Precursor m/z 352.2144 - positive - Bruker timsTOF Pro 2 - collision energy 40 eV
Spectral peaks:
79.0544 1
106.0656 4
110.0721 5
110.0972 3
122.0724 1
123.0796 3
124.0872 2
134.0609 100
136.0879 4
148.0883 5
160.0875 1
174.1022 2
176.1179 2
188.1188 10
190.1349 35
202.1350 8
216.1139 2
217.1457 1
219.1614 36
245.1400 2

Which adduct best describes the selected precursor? [M+H]+
Monoisotopic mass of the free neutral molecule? 351.2059
Proposed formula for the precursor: C20H26N5O+
List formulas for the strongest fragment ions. 219.1614 C12H19N4+; 202.1350 C12H16N3+; 190.1349 C11H16N3+; 188.1188 C11H14N3+; 148.0883 C8H10N3+; 136.0879 C7H10N3+; 134.0609 C8H8NO+; 110.0721 C5H8N3+
m/z 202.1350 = C12H16N3+
Name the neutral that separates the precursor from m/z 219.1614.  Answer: C8H7NO
Empirical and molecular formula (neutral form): C20H25N5O
Unsaturation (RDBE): 11
Which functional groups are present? amide, pyridine, pyrrolidine
Structure, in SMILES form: Cc1cnccc1CC(=O)N1CC(c2nc(C3CC3)n[nH]2)C(C2CC2)C1
